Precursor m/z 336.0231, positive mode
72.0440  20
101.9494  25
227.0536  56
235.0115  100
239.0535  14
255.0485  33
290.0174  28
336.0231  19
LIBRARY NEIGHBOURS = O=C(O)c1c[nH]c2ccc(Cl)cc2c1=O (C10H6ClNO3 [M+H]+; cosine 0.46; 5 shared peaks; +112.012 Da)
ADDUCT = [M+H]+
NEUTRAL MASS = 335.0161
FORMULA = C16H8ClF2NO3
FRAGMENTS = 290.0174 C15H7ClF2NO+, 255.0485 C15H7F2NO+, 227.0536 C14H7F2N+
GROUPS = carboxylic acid, benzene ring, pyridine, aryl fluoride, aryl chloride
SMILES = O=C(O)c1cn(-c2ccc(F)cc2)c2cc(Cl)c(F)cc2c1=O
INSTRUMENT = Orbitrap ID-X
COLLISION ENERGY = NCE 60
